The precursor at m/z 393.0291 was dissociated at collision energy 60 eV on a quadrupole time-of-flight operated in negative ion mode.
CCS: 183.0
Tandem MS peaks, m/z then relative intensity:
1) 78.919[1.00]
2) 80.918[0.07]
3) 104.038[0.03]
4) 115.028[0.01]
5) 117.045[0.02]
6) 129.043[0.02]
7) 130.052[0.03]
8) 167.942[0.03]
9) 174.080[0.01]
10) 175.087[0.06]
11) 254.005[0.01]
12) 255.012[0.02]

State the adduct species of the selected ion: [M-H]-
Assigned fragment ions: 175.087 C10H11N2O-; 78.919 Br-
Ion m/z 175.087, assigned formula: C10H11N2O-
If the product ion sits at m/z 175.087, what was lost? C4H8BrFO2S
Proposed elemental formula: C14H20BrFN2O3S
Assigned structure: O=S(=O)(CCCCF)Nc1cc(N2CCOCC2)ccc1Br
